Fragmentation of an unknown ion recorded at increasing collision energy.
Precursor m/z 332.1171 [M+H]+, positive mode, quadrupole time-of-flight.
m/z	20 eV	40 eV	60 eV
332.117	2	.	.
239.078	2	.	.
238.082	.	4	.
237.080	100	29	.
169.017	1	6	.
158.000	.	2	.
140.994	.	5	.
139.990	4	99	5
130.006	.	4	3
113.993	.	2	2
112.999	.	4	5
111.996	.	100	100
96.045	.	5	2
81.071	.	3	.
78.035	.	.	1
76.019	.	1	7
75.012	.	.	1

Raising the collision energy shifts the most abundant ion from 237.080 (C12H14ClN2O+) to 111.996 (C5H3ClN+).
1. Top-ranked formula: C17H18ClN3O2
2. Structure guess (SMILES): O=C(c1ccc(Cl)cn1)N1CCC(COc2ccccn2)CC1
